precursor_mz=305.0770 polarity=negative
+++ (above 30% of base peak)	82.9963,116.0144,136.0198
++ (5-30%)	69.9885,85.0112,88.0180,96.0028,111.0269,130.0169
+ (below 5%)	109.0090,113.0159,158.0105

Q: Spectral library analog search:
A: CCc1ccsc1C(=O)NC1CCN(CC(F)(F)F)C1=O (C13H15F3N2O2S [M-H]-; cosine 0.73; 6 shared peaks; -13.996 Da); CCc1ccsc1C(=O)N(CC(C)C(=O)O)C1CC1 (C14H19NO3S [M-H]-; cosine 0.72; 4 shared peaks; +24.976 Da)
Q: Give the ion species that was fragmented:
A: [M-H]-
Q: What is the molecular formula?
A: C15H15FN2O2S
Q: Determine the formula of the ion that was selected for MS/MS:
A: C15H14FN2O2S-
Q: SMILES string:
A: CCc1ccsc1C(=O)Nc1ccc(F)c(C(=O)NC)c1
Q: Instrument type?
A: Bruker timsTOF Pro 2
Q: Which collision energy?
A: 60 eV
Q: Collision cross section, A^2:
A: 173.7
